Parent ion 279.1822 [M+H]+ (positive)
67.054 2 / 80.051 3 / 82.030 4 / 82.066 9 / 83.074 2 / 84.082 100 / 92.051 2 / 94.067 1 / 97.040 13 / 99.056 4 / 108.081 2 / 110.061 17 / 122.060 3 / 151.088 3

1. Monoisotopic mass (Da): 278.1743
2. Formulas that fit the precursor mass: C14H22N4O2 (+2.3 ppm), C14H30OS2 (+4.0 ppm), C13H27ClN2O2 (-4.3 ppm); 8 CHNOPSFCl formulas within 10 ppm
3. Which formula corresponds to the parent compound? C14H22N4O2
4. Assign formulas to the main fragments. 110.061 C6H8NO+; 99.056 C4H7N2O+; 97.040 C4H5N2O+; 84.082 C5H10N+; 82.066 C5H8N+; 82.030 C4H4NO+
5. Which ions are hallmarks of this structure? 84.082 = tetrahydropyridinium (piperidine type)
6. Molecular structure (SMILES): C1CC(NC2CCC2)CCN1C(=O)Cc1nonc1C
7. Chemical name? 1-[4-(cyclobutylamino)piperidin-1-yl]-2-(4-methyl-1,2,5-oxadiazol-3-yl)ethan-1-one
8. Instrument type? Bruker timsTOF Pro 2
9. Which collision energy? 60 eV
10. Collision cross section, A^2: 162.3
